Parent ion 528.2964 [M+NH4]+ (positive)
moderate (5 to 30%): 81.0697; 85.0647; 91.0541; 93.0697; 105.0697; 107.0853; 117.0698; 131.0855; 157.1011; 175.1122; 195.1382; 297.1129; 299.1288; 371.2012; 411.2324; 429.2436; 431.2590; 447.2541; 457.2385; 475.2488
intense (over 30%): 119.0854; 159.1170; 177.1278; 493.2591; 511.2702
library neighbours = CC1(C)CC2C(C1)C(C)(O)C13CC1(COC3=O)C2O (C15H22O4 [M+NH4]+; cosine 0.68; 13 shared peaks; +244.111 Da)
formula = C30H38O7
fragments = 511.2702 C30H39O7+; 493.2591 C30H37O6+; 475.2488 C30H35O5+; 429.2436 C29H33O3+; 177.1278 C12H17O+; 159.1170 C12H15+; 119.0854 C9H11+; 105.0697 C8H9+
class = Lipids and lipid-like molecules > Prenol lipids
np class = Terpenoids > Sesquiterpenoids
groups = lactone; ketone; alcohol
smiles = C=C1C(=O)OC2CC(C)C3(O)C=C(C(C)=O)C4(CC3CC12)C(=O)OC1CC(C)C(CCC(C)=O)=CCC14
reported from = Xanthium strumarium, Xanthium pungens
instrument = Orbitrap ID-X
collision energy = merged NCE 15/20/60
